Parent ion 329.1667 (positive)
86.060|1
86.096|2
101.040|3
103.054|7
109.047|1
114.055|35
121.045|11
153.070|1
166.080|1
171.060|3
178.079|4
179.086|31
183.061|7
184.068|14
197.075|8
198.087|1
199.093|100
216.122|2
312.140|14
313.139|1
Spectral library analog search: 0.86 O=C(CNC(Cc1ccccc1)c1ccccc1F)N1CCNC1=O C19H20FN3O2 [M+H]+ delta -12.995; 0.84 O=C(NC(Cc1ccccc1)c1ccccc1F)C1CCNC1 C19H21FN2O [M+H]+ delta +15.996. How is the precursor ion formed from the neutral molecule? [M+H]+. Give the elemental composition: C19H21FN2O2. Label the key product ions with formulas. 312.140 C19H19FNO2+, 199.093 C14H12F+, 197.075 C14H10F+, 179.086 C11H12FO+, 178.079 C11H11FO+, 121.045 C8H6F+, 114.055 C5H8NO2+, 103.054 C8H7+. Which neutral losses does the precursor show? H3N (ammonia) to 312.140. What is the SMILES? c1cccc(C(Cc2ccccc2)NC(=O)C(C)CC(N)=O)c1F. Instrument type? Bruker timsTOF Pro 2. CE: stepped 20/40 eV. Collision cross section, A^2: 264.2.
